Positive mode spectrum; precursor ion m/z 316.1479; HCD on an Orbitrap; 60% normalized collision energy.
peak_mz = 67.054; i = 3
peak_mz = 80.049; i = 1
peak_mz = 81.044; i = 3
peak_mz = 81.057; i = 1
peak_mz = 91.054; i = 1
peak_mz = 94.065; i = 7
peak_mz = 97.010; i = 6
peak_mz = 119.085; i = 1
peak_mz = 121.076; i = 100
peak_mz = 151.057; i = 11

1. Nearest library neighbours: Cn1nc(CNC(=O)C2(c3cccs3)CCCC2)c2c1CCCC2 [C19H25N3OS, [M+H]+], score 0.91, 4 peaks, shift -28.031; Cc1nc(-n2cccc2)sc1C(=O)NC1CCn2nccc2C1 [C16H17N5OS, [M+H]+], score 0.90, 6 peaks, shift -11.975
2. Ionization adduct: [M+H]+
3. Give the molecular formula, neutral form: C17H21N3OS
4. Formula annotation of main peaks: 151.057 C9H11S+; 121.076 C7H9N2+; 94.065 C6H8N+
5. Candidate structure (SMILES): O=C(NC1CCn2nccc2C1)C1(c2cccs2)CCCC1
